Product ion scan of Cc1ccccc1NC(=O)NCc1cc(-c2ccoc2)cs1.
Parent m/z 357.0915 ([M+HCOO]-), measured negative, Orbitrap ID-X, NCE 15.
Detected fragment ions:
(44.9977 100)
(106.0656 16) (C7H8N-)
(204.0114 23) (C10H6NO2S-)
(311.0850 100) (C17H15N2O2S-)
